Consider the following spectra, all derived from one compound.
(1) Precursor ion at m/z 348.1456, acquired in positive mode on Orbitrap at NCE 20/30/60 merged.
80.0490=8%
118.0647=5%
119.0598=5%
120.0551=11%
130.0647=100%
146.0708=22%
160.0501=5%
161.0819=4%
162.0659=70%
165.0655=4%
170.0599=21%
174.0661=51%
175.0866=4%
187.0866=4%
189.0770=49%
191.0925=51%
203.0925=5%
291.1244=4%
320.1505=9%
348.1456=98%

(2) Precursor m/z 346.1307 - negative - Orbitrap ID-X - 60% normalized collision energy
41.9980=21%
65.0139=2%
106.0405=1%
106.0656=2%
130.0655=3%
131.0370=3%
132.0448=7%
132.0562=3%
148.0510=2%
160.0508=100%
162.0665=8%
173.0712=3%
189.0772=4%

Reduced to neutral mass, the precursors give 347.1383 from 348.1456 as [M+H]+; 347.1380 from 346.1307 as [M-H]-.
{"formula": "C19H17N5O2", "fragments": "from the [M+H]+ precursor, 191.0925 C9H11N4O+; 189.0770 C9H9N4O+; 174.0661 C9H8N3O+; 162.0659 C8H8N3O+; 130.0647 C9H8N+", "smiles": "O=C(Cc1c[nH]c2ccccc12)N1CCc2nc3cc[nH]n3c(=O)c2C1"}
